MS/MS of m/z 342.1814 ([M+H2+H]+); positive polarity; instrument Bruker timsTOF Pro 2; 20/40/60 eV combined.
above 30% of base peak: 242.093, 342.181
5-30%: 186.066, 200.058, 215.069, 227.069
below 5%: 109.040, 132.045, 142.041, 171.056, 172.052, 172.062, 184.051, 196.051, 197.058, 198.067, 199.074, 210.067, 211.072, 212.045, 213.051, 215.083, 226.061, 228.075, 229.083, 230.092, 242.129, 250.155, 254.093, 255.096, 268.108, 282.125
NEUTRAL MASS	339.1583
FORMULA	C19H21N3O3
PRECURSOR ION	C19H24N3O3+
FRAGMENTS	242.093 C13H12N3O2+, 230.092 C12H12N3O2+, 228.075 C12H10N3O2+, 200.058 C11H8N2O2+, 186.066 C10H8N3O+
SMILES	COc1cc(OC)c2ncc(C#N)c(N3CCC4OCCC4C3)c2c1
